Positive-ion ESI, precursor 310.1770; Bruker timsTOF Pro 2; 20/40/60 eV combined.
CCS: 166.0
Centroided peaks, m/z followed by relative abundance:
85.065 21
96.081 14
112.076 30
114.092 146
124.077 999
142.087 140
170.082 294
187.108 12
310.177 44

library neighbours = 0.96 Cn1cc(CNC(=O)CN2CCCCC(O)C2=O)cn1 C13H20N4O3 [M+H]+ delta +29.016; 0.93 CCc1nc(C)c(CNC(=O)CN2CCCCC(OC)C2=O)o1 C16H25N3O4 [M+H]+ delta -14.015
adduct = [M+H]+
formula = C15H23N3O4
fragments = 170.082 C8H12NO3+; 124.077 C7H10NO+; 114.092 C6H12NO+
rdbe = 6
smiles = CCc1nc(C)c(CNC(=O)CN2CCCCC(O)C2=O)o1
name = N-[(2-ethyl-4-methyl-1,3-oxazol-5-yl)methyl]-2-(3-hydroxy-2-oxoazepan-1-yl)acetamide
